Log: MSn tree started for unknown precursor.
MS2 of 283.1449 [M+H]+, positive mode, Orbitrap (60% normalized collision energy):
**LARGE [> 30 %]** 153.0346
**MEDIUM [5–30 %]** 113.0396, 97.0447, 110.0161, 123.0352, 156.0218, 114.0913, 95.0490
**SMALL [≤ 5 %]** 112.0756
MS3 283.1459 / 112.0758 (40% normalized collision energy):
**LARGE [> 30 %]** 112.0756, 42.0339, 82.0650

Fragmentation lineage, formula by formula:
C14H20FN2O3+, minus C8H10FNO2 gives C6H10NO+
Give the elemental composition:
C14H19FN2O3
Structure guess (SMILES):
COc1ccc(F)cc1C(=O)NCC1CN(C)CCO1
